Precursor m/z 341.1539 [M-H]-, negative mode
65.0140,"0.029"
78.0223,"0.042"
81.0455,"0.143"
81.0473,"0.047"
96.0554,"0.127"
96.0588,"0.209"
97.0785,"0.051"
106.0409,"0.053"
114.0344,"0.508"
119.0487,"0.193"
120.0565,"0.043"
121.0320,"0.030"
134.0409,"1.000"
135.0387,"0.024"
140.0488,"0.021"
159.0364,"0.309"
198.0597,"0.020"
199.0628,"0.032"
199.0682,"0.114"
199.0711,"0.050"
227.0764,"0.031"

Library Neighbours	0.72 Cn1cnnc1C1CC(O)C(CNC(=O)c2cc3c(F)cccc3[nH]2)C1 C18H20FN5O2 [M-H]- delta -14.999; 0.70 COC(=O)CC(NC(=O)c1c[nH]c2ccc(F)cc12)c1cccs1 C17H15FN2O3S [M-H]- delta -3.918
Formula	C17H19FN6O
Fragments	106.0409 C5H4N3-; 96.0554 C4H6N3-; 81.0455 C4H5N2-; 78.0223 C4H2N2-
Smiles	Cc1cc(NC(=O)c2cn(-c3ccc(F)cc3)nn2)n(C(C)(C)C)n1
Instrument	Bruker timsTOF Pro 2
Collision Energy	60 eV
Ccs	191.3
